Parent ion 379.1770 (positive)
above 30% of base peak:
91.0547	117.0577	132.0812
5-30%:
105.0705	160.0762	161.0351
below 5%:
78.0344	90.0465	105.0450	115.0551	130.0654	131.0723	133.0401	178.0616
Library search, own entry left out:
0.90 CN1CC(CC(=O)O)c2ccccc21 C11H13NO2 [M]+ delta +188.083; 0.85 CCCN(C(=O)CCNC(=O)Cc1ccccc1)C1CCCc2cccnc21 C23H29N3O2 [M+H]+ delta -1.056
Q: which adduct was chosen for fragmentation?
[M+H]+
Which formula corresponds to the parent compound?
C21H22N4O3
Which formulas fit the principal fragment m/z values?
161.0351 C8H5N2O2+, 160.0762 C10H10NO+, 133.0401 C7H5N2O+, 132.0812 C9H10N+, 117.0577 C8H7N+, 91.0547 C7H7+
Best-matching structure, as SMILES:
Cc1cc(C(=O)NCCN2C(=O)Cc3ccccc32)c2c(C(C)C)noc2n1
MS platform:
Bruker timsTOF Pro 2
Energy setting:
60 eV
Collision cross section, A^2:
195.4
